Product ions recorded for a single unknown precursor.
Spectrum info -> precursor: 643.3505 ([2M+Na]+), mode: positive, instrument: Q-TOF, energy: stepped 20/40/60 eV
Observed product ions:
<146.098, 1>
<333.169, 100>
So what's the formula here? C18H22N4O. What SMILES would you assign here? CCc1ccccc1C(=O)NCc1nnc(C2CC2)n1C1CC1.
